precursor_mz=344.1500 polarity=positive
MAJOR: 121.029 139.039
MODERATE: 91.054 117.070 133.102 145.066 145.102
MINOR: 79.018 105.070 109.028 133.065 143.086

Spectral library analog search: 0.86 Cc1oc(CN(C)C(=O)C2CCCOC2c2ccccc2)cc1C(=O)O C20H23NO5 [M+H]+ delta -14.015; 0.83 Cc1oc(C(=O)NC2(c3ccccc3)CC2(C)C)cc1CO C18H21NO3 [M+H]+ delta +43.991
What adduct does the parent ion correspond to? [M+H]+
Q: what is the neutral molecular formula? C19H21NO5
What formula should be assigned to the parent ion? C19H22NO5+
Key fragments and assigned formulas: 139.039 C7H7O3+; 133.102 C10H13+; 121.029 C7H5O2+; 117.070 C9H9+; 91.054 C7H7+
Identify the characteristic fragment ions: 91.054 = benzyl/tropylium
Predicted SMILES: Cc1oc(CNC(=O)C2CCCOC2c2ccccc2)cc1C(=O)O
Instrument: Bruker timsTOF Pro 2
Collision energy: 40 eV
Collision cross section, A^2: 180.2
